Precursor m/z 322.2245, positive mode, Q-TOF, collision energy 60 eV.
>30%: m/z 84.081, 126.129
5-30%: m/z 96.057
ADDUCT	[M+H]+
FORMULA	C16H27N5O2
SMILES	CCNC(=O)Cn1ccc(NC(=O)C2CCCCN2C(C)C)n1
